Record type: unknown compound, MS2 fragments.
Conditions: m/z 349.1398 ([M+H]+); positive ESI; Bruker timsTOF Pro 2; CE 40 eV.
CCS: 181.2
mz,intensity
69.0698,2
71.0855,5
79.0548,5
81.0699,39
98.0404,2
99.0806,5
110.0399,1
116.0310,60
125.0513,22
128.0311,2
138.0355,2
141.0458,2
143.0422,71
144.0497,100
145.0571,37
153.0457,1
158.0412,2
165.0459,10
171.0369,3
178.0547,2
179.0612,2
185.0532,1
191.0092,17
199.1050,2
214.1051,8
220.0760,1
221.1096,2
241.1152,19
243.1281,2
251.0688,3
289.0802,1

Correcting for [M+H]+, the parent compound comes out at 349.1398 - 1.0073 = 348.1325 Da.
Taking C15H22F2N2O3S from the 86 candidates at 10 ppm (+1.7 ppm error, RDBE 5).
Can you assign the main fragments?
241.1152 C12H15F2N2O+, loss of C3H8O2S
191.0092 C6H5F2N2OS+, loss of C9H18O2
165.0459 C8H6FN2O+, loss of C7H17FO2S
145.0571 C6H7F2N2+, loss of C9H16O3S
143.0422 C6H5F2N2+, loss of C9H18O3S
125.0513 C6H6FN2+, loss of C9H17FO3S
81.0699 C6H9+, loss of C9H14F2N2O3S
The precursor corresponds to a C15H22F2N2O3S species with structure CCCS(=O)(=O)Nc1cc(NC(=O)CCC(C)C)c(F)cc1F.
